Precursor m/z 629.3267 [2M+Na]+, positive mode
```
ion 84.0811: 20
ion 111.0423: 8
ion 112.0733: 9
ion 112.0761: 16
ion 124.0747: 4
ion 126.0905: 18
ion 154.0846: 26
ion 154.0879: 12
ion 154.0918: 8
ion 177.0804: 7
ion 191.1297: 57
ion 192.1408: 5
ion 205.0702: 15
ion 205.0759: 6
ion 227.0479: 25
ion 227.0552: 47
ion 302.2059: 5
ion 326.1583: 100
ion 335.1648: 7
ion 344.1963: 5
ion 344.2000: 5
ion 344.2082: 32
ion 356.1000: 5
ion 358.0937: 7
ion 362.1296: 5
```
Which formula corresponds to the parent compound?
C15H21N5O2
Assign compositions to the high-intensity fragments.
326.1583 C15H21N5NaO2+, 227.0552 C11H7N4O2+, 84.0811 C5H10N+
Predicted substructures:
amide; pyrazole; pyrimidine
Structure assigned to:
N-cyclobutyl-N-ethyl-3-{1-methyl-4-oxo-1H,4H,5H-pyrazolo[3,4-d]pyrimidin-6-yl}propanamide
Putative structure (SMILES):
CCN(C(=O)CCc1nc2c(cnn2C)c(=O)[nH]1)C1CCC1
MS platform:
Bruker timsTOF Pro 2
Energy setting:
60 eV
Collision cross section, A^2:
248.7
